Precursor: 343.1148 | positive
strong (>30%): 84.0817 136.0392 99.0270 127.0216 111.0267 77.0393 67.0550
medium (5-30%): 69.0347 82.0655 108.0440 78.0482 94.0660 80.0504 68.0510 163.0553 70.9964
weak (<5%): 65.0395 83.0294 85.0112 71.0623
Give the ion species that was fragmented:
[M+H]+
Molecular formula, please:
C15H22N2O3S2
Peak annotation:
111.0267 C6H7S+, 108.0440 C6H6NO+, 99.0270 C5H7S+, 94.0660 C6H8N+, 84.0817 C5H10N+, 82.0655 C5H8N+, 69.0347 C4H5O+, 67.0550 C5H7+
Do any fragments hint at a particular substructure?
84.0817 = tetrahydropyridinium (piperidine type)
Tentative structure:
N(C1CCN(C(=O)C2CC2)CC1)S(=O)(=O)c1sc(C)cc1C
Which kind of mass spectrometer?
Bruker timsTOF Pro 2
CE:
60 eV
Collision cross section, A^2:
174.0
